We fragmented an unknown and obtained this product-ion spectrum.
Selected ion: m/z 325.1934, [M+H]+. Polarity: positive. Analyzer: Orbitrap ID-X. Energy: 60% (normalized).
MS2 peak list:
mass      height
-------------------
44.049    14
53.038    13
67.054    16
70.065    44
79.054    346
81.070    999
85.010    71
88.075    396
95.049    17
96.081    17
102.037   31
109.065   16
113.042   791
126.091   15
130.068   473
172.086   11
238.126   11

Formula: C17H28N2O2S
Smiles: O=C(NCC1(N2CCOCC2)CCSCC1)C1CC=CCC1
